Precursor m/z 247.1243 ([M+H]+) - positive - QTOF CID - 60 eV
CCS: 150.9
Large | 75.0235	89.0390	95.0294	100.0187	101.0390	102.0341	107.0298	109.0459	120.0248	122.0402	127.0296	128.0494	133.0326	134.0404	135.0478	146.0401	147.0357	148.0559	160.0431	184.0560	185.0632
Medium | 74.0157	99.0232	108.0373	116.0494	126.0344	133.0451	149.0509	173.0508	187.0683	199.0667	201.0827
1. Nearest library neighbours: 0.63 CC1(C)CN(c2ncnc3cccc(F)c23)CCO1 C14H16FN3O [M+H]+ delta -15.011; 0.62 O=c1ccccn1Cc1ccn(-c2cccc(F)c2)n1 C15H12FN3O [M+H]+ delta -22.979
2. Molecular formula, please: C14H15FN2O
3. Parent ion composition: C14H16FN2O+
4. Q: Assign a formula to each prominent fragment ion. 160.0431 C9H5FN2+, 100.0187 C7H2N+, 95.0294 C6H4F+
5. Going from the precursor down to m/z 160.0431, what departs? C5H11O
6. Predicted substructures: aniline nitrogen, nitrile, benzene ring, morpholine, aryl fluoride
7. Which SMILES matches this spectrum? C1CN(c2cccc(F)c2C#N)CC2(CCC2)O1
8. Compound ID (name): 2-fluoro-6-{5-oxa-8-azaspiro[3.5]nonan-8-yl}benzonitrile
